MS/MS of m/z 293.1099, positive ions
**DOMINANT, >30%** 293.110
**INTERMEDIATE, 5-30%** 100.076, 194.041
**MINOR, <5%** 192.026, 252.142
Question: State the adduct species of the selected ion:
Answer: [M+H]+
Question: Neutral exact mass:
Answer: 292.1023
Question: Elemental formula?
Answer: C15H14F2N2O2
Question: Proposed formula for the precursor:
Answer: C15H15F2N2O2+
Question: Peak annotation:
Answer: 194.041 C10H6F2NO+; 100.076 C5H10NO+
Question: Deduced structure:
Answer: O=C(c1cnc2c(F)ccc(F)c2c1)N1CCCC(O)C1
Question: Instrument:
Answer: Orbitrap ID-X
Question: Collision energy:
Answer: 20% (normalized)
